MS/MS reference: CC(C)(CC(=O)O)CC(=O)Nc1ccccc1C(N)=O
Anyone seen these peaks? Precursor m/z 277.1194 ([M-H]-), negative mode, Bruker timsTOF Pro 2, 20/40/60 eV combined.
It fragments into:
dominant [> 30 %]	117.046; 135.057; 159.056; 215.119; 259.109; 277.119
intermediate [5–30 %]	92.050; 97.065; 141.055; 158.048; 199.088; 241.097
